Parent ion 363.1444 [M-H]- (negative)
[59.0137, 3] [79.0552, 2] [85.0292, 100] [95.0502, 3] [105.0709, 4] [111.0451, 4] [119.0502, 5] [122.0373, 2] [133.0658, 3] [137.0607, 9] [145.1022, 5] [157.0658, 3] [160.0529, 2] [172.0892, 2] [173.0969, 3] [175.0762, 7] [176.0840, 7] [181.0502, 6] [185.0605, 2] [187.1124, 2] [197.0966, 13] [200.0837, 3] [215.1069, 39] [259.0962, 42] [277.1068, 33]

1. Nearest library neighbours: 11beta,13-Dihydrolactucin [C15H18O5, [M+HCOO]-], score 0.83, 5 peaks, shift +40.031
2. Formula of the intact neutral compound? C19H24O7
3. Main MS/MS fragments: 259.0962 C15H15O4-, 215.1069 C14H15O2-, 85.0292 C4H5O2-
4. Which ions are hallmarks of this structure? 59.0137 = acetate or sugar cross-ring ion
5. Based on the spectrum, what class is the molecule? Prenol lipids / Terpene lactones
6. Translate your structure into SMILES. C=C(C)C(=O)OC1CC(C)(O)C(=O)CC(O)C(C)=CC2OC(=O)C(=C)C21
7. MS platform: Orbitrap ID-X, MSn scans merged into one pseudo-MS2
8. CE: merged NCE 15/20/40/60
